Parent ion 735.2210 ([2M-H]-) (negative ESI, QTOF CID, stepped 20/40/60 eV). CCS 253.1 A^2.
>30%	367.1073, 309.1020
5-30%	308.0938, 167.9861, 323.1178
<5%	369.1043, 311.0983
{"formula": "C17H21ClN2O5", "groups": "carboxylic acid, amide, benzene ring, piperidine, aryl chloride", "smiles": "CCC(=O)N1CCCCC1C(=O)Nc1ccc(OCC(=O)O)c(Cl)c1", "name": "2-[2-chloro-4-(1-propanoylpiperidine-2-amido)phenoxy]acetic acid"}
